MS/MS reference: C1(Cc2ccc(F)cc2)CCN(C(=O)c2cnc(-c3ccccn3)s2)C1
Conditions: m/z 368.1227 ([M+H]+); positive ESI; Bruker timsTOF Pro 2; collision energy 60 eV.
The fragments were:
>30%:
109.0452 [C7H6F+]; 161.0173 [C8H5N2S+]; 105.0450
5-30%:
218.0387 [C10H8N3OS+]; 122.0062; 135.0608 [C9H8F+]; 189.0124 [C9H5N2OS+]; 78.0342 [C5H4N+]; 163.0324 [C8H7N2S+]; 115.0545 [C9H7+]; 83.0294; 123.0610 [C8H8F+]; 133.0453 [C9H6F+]; 176.0405 [C9H8N2S+]; 258.0694 [C13H12N3OS+]; 148.0688 [C10H9F+]
<5%:
134.0062; 146.0522 [C10H7F+]; 163.0926 [C11H12F+]; 121.0462 [C8H6F+]
CCS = 186.3
